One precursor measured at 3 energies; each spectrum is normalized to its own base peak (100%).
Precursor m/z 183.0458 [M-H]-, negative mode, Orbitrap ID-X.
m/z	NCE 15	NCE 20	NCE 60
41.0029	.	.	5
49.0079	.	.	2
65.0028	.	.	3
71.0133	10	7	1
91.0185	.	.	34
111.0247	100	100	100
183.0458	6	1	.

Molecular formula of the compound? C9H9FO3. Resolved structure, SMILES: O(c1cccc(F)c1)C(C)C(=O)O. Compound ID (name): 2-(3-fluorophenoxy)propanoic acid.
